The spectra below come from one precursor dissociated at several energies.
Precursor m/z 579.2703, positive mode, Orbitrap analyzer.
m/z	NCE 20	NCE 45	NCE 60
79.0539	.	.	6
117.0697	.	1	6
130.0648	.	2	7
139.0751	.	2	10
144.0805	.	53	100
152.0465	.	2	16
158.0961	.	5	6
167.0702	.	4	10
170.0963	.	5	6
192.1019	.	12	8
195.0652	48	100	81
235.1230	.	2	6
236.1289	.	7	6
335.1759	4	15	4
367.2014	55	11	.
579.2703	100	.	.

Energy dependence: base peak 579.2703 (C32H39N2O8+) at low CE -> 144.0805 (C10H10N+) at high CE.
Adduct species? [M+H]+
Suggest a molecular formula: C32H38N2O8
Biosynthetic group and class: Alkaloids; Tryptophan alkaloids
Propose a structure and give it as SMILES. COC(=O)C1C2CC3c4[nH]c5ccccc5c4CCN3CC2CC(OC(=O)c2cc(OC)c(OC)c(OC)c2)C1OC
Structure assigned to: Deserpidine
